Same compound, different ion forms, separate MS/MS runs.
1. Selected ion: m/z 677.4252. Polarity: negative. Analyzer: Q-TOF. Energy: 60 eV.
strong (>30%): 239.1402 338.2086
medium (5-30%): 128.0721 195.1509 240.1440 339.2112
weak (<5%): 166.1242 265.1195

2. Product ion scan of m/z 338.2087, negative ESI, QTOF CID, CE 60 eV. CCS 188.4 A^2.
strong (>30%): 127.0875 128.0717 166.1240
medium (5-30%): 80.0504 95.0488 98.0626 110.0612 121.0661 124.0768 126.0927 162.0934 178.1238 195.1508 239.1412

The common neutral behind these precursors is 339.2162 from 677.4252 as [2M-H]-, 339.2160 from 338.2087 as [M-H]-.
FORMULA	C17H29N3O4
FRAGMENTS	from the [M-H]- precursor, 166.1240 C10H16NO-; 128.0717 C6H10NO2-; 127.0875 C6H11N2O-; 126.0927 C7H12NO-; 110.0612 C6H8NO-
SMILES	CC(C)CNC(=O)N1CCCC(C(=O)N2CCC(C(=O)O)CC2)C1
